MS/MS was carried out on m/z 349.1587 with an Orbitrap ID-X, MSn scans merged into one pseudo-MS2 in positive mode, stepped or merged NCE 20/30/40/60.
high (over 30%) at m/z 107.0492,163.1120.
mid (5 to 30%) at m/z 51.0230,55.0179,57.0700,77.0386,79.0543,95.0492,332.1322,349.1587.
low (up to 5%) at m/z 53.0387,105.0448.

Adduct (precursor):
[M+H]+
Possible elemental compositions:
C18H24N2O3S (+1.9 ppm), C10H20N8O6 (+2.4 ppm), C15H22F6O2 (-2.8 ppm), C14H28F3O2PS (+4.2 ppm); 34 CHNOPSFCl formulas within 5 ppm
Which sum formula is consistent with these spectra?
C18H24N2O3S
Which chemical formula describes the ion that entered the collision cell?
C18H25N2O3S+
Can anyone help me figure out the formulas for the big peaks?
163.1120 C11H15O+; 107.0492 C7H7O+; 95.0492 C6H7O+; 77.0386 C6H5+; 51.0230 C4H3+
Precursor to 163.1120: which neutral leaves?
C7H10N2O2S
Which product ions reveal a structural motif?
107.0492 = hydroxybenzyl, 77.0386 = phenyl, 57.0700 = butyl cation
rdbe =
8
Anyone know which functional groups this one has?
imide; primary amine; thioether; benzene ring
Propose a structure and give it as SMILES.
CCCCOc1ccc(CCC=C2SC(=O)N(CCN)C2=O)cc1
